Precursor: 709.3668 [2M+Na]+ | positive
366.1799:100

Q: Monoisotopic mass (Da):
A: 343.1896
Q: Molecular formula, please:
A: C19H25N3O3
Q: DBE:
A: 9
Q: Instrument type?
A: Bruker timsTOF Pro 2
Q: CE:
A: 40 eV
Q: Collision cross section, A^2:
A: 278.2
